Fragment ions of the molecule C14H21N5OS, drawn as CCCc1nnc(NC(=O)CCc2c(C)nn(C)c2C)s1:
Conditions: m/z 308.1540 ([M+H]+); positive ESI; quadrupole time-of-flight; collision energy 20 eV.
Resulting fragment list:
dominant (above 30% of base peak): 165.103, 308.154, 144.059, 123.092
CCS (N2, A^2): 170.7
